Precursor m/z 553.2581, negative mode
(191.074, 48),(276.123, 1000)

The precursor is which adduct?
[2M-H]-
Best-fit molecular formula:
C15H19NO4
Main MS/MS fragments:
276.123 C15H18NO4-
Give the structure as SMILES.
COCc1ccc(C(=O)N2CCCC(C(=O)O)C2)cc1
Structure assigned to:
1-[4-(methoxymethyl)benzoyl]piperidine-3-carboxylic acid
Which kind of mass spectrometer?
Bruker timsTOF Pro 2
CE:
20 eV
CCS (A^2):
226.6
